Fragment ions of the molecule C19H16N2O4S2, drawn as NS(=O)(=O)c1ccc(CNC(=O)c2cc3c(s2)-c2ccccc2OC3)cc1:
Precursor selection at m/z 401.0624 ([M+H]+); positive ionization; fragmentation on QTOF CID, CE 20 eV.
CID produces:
{320.075, 100} | {401.063, 82} | {384.037, 27} | {322.074, 10} | {215.017, 8}
{386.036, 5} | {336.070, 4} | {292.079, 3} | {277.069, 2}
